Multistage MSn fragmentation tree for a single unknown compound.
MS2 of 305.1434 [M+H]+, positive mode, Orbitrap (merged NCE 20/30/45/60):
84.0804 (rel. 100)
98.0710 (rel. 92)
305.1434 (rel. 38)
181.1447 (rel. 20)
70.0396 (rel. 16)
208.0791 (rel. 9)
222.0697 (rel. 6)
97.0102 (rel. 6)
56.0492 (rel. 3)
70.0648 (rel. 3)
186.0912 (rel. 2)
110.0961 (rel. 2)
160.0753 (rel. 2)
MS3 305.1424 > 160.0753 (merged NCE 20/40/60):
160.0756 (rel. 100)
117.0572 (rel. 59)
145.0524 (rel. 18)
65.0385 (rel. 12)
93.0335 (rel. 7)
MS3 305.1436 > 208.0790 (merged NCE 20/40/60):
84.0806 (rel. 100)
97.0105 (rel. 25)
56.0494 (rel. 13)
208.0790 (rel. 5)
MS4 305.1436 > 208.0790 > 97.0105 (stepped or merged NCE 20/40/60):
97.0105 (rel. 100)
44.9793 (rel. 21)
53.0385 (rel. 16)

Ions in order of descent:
C15H21N4OS+ -(C4H7N3)-> C11H14NOS+ -(C6H9NO)-> C5H5S+
Q: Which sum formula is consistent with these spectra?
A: C15H20N4OS
Q: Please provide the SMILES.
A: C(C)n1cnnc1C1CCCCN1C(=O)Cc1ccsc1
Q: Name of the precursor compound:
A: 1-[2-(4-ETHYL-4H-1,2,4-TRIAZOL-3-YL)PIPERIDIN-1-YL]-2-(THIOPHEN-3-YL)ETHAN-1-ONE
